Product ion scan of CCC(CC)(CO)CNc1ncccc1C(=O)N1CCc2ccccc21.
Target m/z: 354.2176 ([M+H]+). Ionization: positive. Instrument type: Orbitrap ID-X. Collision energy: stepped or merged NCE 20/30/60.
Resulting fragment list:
44.0494|5 = C2H6N+
45.0333|3
55.0540|30 = C4H7+
67.0539|6 = C5H7+
70.0648|4 = C4H8N+
83.0852|5 = C6H11+
84.0804|3 = C5H10N+
108.0440|5 = C6H6NO+
116.1067|16 = C6H14NO+
121.0394|12 = C6H5N2O+
123.0550|53 = C6H7N2O+
135.0550|29 = C7H7N2O+
173.0596|5
175.0863|3 = C10H11N2O+
205.1336|100 = C12H17N2O+
217.1338|5 = C13H17N2O+
235.1442|58 = C13H19N2O2+
354.2167|36 = C21H28N3O2+
